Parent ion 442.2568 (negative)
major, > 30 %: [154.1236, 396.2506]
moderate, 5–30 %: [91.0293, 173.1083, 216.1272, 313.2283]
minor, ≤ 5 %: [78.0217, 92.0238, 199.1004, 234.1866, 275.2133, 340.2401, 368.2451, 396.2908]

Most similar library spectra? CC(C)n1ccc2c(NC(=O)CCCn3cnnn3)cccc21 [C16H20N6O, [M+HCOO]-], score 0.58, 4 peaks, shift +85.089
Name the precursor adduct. [M+HCOO]-
Mass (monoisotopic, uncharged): 397.2590
What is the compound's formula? C21H31N7O
Exercise: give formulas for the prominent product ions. 396.2506 C21H30N7O-, 173.1083 C11H13N2-, 154.1236 C9H16NO-
Which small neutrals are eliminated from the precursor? CH2O2 (formic acid from the adduct) to 396.2506
Connectivity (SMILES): CC1(C(=O)NCC23CCCC2CN(c2ccc4nnnn4n2)C3)CCCCCC1
MS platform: Bruker timsTOF Pro 2
Energy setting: 40 eV
CCS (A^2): 207.1
